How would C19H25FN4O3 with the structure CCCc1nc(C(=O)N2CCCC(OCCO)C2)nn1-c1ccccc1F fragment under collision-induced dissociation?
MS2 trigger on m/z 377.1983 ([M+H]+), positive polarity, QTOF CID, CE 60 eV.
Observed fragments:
135.0361  100
232.0886  36 "C12H11FN3O+"
83.0304  20
95.0302  14 "C6H4F+"
123.0363  12
163.0312  7
110.0611  6
250.0995  2
Collision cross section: 186.8
